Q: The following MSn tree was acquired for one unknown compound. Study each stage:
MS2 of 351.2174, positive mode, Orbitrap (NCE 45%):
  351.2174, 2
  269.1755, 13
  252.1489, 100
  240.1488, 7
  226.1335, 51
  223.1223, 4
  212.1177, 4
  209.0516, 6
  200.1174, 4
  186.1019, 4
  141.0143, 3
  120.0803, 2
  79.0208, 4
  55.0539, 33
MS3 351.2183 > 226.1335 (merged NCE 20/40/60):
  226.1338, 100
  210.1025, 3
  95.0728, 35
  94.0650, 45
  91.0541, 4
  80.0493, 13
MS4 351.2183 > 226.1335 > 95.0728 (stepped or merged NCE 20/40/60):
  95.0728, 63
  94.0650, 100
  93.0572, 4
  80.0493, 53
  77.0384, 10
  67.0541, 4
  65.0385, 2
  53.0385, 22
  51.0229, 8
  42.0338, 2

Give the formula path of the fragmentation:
C21H27N4O+ -(C7H11NO)-> C14H16N3+ -(C8H7N2)-> C6H9N+
adduct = [M+H]+
formula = C21H26N4O
smiles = Cc1ccccc1Nc1nccc(C2CCCN(C(=O)C3CCC3)C2)n1
